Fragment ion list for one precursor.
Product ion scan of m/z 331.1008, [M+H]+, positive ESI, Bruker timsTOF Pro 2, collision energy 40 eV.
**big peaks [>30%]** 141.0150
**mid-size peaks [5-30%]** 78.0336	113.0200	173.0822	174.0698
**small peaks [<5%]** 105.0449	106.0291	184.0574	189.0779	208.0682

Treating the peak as [M+H]+ leaves a neutral of 331.1008 - 1.0073 = 330.0935 Da.
Formula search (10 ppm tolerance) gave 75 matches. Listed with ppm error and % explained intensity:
C11H18N6O2S2 +0.8 ppm, 100%
C13H13F3N4O3 -1.4 ppm, 100%
C16H12F2N4O2 +2.1 ppm, 100%
C14H17F2N2O3P -2.9 ppm, 100%
C11H13ClF2N8 +4.7 ppm, 100%
Fragment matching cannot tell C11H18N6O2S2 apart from C16H12F2N4O2; the correct formula is C16H12F2N4O2 (+2.1 ppm, RDBE 12).
Major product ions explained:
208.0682 C10H8F2N3+, loss of C6H5NO2
173.0822 C9H9N4+, loss of C7H4F2O2
141.0150 C7H3F2O+, loss of C9H10N4O
113.0200 C6H3F2+, loss of C10H10N4O2
78.0336 C5H4N+, loss of C11H9F2N3O2
Substructures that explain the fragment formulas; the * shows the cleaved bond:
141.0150 *C(=O)c1cccc(F)c1F
113.0200 *c1cccc(F)c1F
78.0336 *c1ccccn1
Taken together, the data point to n1c(CCNC(=O)c2cccc(F)c2F)noc1-c1ccccn1 (C16H12F2N4O2).
